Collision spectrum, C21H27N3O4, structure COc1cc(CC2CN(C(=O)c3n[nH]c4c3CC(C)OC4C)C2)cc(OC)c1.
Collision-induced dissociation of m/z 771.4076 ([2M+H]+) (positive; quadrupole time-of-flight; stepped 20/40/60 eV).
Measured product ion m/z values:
161.071  3% = C9H9N2O+
179.082  38% = C9H11N2O2+
181.098  4% = C9H13N2O2+
191.107  18% = C12H15O2+
208.133  6% = C12H18NO2+
368.197  15% = C21H26N3O3+
386.208  100% = C21H28N3O4+
CCS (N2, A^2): 272.2
